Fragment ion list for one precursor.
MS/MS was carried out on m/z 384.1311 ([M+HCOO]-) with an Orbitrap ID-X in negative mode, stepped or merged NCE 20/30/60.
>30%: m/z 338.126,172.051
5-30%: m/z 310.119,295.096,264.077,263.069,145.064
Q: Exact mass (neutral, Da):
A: 339.1331
Q: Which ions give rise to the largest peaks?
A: 338.126 C17H16N5O3-
Q: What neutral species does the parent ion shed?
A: CH2O2 (formic acid from the adduct) to 338.126
Q: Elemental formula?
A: C17H17N5O3
Q: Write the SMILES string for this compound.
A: COc1cccc(C(=O)Nc2ccc(C)c(-n3cnnn3)c2)c1OC
